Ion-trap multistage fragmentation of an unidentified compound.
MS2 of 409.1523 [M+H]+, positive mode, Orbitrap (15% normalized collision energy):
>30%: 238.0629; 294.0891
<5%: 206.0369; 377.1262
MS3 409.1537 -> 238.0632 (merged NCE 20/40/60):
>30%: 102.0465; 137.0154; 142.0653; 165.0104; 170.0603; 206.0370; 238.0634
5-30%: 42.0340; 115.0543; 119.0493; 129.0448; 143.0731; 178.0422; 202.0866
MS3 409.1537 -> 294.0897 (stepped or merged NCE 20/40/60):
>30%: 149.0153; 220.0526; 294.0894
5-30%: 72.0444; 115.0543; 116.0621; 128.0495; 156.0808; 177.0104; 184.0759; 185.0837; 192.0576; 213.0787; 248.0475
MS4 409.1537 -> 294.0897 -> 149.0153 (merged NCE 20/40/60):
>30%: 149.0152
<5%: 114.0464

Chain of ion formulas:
C20H26ClN2O5+ -(C8H13NO3)-> C12H13ClNO2+
C20H26ClN2O5+ -(C5H9NO2)-> C15H17ClNO3+
1. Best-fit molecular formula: C20H25ClN2O5
2. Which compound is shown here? Levamlodipine
3. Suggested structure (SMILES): CCOC(=O)C1=C(COCCN)NC(C)=C(C(=O)OC)C1c1ccccc1Cl
